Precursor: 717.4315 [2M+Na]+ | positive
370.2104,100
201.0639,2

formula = C19H29N3O3
precursor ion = C38H58N6NaO6+
fragments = 370.2104 C19H29N3NaO3+
smiles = n1(C)c(C)ccc(CNC(=O)N2CC3(CCOCC3)C2C(C)C)c1=O
instrument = Bruker timsTOF Pro 2
collision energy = 40 eV
ccs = 274.9
